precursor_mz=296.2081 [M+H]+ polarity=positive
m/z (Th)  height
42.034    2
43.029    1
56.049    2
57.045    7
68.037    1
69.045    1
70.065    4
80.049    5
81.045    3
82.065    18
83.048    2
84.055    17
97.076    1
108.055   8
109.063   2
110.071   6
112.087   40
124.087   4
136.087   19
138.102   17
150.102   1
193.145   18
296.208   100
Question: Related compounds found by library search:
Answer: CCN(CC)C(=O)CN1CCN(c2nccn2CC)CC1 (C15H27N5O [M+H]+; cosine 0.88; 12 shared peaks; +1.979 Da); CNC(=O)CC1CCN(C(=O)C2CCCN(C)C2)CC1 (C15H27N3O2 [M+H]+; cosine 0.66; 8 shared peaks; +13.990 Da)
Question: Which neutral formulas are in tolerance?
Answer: C14H25N5O2 (0.0 ppm), C9H26ClN9 (+2.9 ppm), C11H26FN5O3 (-3.9 ppm); 4 CHNOPSFCl formulas within 5 ppm
Question: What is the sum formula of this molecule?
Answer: C14H25N5O2
Question: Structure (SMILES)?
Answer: CCn1ccnc1N1CCN(CC(=O)NCCOC)CC1
Question: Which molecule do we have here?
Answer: 2-(4-(1-ethyl-1H-imidazol-2-yl)piperazin-1-yl)-N-(2-methoxyethyl)acetamide
Question: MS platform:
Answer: Orbitrap ID-X, MSn scans merged into one pseudo-MS2
Question: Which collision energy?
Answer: stepped or merged NCE 20/40/45/60
